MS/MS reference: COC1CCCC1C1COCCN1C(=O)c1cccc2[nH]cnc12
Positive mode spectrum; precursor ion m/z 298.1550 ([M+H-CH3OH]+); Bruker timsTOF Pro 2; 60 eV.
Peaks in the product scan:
| m/z | rel. int. | ion |
|---|---|---|
| 117.0451 | 100 | C7H5N2+ |
| 145.0407 | 51 | C8H5N2O+ |
| 90.0343 | 27 |  |
| 144.0569 | 15 | C8H6N3+ |
| 135.0549 | 3 |  |
CCS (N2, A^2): 165.8
